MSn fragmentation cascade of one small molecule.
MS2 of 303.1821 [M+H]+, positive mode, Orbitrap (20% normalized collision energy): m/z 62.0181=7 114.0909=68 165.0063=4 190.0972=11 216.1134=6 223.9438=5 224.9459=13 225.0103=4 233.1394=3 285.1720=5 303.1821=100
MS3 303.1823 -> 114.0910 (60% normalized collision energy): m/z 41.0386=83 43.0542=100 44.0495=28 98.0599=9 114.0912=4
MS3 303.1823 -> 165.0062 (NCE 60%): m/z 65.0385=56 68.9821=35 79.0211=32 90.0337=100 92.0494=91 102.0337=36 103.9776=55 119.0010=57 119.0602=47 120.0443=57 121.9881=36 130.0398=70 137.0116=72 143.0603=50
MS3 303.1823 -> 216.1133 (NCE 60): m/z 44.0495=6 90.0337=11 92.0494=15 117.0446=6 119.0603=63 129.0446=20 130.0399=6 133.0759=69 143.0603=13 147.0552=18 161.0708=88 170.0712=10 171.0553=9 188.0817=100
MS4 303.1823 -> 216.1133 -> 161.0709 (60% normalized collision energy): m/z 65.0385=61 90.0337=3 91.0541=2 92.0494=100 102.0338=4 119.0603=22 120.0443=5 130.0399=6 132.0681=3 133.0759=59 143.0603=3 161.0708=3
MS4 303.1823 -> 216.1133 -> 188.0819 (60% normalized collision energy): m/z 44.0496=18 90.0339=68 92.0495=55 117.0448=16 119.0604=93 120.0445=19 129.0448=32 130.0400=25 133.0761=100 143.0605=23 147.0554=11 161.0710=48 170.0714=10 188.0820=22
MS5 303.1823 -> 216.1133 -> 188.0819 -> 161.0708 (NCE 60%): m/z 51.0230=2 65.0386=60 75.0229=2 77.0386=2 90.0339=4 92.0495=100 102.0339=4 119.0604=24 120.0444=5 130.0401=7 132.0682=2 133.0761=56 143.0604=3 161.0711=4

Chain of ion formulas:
C16H23N4O2+ -(C10H11N3O)-> C6H12NO+
C16H23N4O2+ -(C4H9NO)-> C12H14N3O+ -(C3H5N)-> C9H9N2O+
C16H23N4O2+ -(C4H9NO)-> C12H14N3O+ -(C2H4)-> C10H10N3O+ -(CHN)-> C9H9N2O+
Which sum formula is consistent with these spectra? C16H22N4O2
Molecular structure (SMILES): CCn1c(=O)c(NCCNC(=O)C(C)C)nc2ccccc21
